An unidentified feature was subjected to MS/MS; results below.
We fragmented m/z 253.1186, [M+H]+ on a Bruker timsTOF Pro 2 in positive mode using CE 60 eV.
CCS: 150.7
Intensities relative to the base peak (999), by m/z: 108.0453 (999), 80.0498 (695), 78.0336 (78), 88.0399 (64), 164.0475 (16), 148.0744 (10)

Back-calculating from [M+H]+, 253.1186 - 1.0073 yields a neutral mass of 252.1113 Da.
Candidate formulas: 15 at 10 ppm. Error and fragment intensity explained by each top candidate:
C12H16N2O4 +1.3 ppm, 100%
C9H17FN2O5 -3.3 ppm, 58%
C10H13FN6O -8.6 ppm, 100%
Coverage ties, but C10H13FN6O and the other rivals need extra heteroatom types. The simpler C12H16N2O4 is right (+1.3 ppm; RDBE 6).
Interpreting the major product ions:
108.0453 C6H6NO+, loss of C6H11NO3
88.0399 C3H6NO2+, loss of C9H11NO2
80.0498 C5H6N+, loss of C7H11NO4
78.0336 C5H4N+, loss of C7H13NO4
The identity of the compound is C1C(CC(=O)O)OCCN1C(=O)c1cccn1C, formula C12H16N2O4.
